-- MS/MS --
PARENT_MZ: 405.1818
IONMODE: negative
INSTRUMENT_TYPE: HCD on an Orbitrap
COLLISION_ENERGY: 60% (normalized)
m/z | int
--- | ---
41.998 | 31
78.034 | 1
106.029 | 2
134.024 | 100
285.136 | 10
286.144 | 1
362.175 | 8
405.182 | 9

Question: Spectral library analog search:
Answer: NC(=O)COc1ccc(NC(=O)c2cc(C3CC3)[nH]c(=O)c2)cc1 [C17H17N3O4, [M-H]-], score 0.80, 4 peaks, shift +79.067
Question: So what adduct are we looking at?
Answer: [M-H]-
Question: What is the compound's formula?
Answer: C24H26N2O4
Question: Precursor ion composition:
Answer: C24H25N2O4-
Question: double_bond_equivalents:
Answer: 13
Question: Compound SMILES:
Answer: NC(=O)c1cccc(Oc2ccc(NC(=O)C34CC5CC(CC(O)(C5)C3)C4)cc2)c1
